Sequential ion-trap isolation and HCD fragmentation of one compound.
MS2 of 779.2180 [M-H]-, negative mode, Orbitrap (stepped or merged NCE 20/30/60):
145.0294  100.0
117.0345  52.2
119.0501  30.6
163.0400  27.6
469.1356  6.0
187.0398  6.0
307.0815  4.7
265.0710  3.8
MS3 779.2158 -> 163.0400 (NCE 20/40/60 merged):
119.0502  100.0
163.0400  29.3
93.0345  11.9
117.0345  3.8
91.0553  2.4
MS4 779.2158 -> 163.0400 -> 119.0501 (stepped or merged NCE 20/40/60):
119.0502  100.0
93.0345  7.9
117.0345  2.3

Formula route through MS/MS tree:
C39H39O17- -(C30H32O14)-> C9H7O3- -(CO2)-> C8H7O-
Question: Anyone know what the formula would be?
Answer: C39H40O17
Question: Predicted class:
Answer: Hydroxycinnamic acids and derivatives
Question: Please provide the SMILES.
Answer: O=C(C=Cc1ccc(O)cc1)OCC1OC(OC2(CO)OC(CO)C(OC(=O)C=Cc3ccc(O)cc3)C2O)C(OC(=O)C=Cc2ccc(O)cc2)C(O)C1O
Question: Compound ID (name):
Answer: Myricadenin A
